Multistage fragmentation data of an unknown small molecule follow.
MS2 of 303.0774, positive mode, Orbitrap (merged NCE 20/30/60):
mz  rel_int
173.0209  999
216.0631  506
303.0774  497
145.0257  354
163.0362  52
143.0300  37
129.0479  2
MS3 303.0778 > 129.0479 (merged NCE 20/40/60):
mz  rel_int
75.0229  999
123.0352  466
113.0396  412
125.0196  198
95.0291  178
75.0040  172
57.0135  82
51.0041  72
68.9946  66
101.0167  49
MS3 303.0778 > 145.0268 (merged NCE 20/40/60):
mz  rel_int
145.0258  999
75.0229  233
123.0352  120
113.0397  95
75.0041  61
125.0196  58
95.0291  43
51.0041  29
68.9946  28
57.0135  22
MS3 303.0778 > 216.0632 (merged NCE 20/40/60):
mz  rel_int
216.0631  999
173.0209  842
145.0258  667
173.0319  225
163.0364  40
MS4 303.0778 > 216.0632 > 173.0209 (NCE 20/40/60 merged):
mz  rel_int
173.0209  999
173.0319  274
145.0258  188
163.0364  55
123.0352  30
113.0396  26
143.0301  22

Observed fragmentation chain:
C13H14F3N2OS+ -(C8H5F3O)-> C5H9N2S+
C13H14F3N2OS+ -(C6H10N2OS)-> C7H4F3+
C13H14F3N2OS+ -(C3H5NS)-> C10H9F3NO+ -(C2H5N)-> C8H4F3O+
adduct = [M+H]+
formula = C13H13F3N2OS
smiles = c1cc(C(F)(F)F)ccc1C(=O)N1CCN=C1SCC
